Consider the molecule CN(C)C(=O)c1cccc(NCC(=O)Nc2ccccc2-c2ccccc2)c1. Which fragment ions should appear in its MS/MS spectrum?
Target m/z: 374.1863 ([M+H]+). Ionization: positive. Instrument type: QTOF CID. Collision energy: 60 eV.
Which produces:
<5%: [103.018 [C7H3O+] 120.081 [C8H10N+]]
5-30%: [77.039 [C6H5+] 78.034 79.054 [C6H7+] 152.062 [C12H8+] 153.070 [C12H9+] 170.097 [C12H12N+] 244.112 245.120]
>30%: [72.044 [C3H6NO+] 104.050 [C7H6N+] 106.065 [C7H8N+] 132.045 [C8H6NO+] 134.061 [C8H8NO+] 177.103 [C10H13N2O+]]
Collision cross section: 189.0
